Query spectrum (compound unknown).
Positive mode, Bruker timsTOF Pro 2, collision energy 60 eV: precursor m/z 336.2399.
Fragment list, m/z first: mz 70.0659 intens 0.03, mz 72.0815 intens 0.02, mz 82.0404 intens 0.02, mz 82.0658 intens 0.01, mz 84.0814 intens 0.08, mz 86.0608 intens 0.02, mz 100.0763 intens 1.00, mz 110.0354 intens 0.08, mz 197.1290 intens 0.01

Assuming [M+H]+, what neutral mass results? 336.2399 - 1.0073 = 335.2326 Da.
Formula: C17H29N5O2, +1.5 ppm, RDBE 6 (one of 11 candidates at 10 ppm).
Product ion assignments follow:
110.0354 C4H4N3O+, loss of C13H26N2O
100.0763 C5H10NO+, loss of C12H20N4O; methylene-morpholinium
84.0814 C5H10N+, loss of C12H20N4O2
70.0659 C4H8N+, loss of C13H22N4O2; pyrrolinium (proline/pyrrolidine immonium)
Substructures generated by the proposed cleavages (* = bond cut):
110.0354 *C(=O)Nc1cnn(*)c1
100.0763 *CN1CCOCC1
84.0814 *CC1CCN(*)C1
70.0659 *C1CCN(*)C1
Result: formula C17H29N5O2, SMILES CC(C)(C)n1cc(NC(=O)N2CCC(CN3CCOCC3)C2)cn1
